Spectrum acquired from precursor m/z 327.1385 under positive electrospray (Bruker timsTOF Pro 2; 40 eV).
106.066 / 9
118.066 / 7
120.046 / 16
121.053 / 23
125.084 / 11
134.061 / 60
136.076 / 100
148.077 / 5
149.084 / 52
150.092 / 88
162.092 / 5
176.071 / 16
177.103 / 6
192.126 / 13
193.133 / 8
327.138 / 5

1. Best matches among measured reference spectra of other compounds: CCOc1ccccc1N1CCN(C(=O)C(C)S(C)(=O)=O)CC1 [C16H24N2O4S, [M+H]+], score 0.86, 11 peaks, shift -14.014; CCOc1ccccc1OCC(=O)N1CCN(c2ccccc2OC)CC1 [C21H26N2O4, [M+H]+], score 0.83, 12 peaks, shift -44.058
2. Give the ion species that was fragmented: [M+H]+
3. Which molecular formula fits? C15H22N2O4S
4. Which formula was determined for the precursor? C15H23N2O4S+
5. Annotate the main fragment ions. 150.092 C9H12NO+; 149.084 C9H11NO+; 136.076 C8H10NO+; 134.061 C8H8NO+; 121.053 C7H7NO+
6. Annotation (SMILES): COc1ccccc1N1CCN(C(=O)C(C)S(C)(=O)=O)CC1
7. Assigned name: 2-methanesulfonyl-1-[4-(2-methoxyphenyl)piperazin-1-yl]propan-1-one
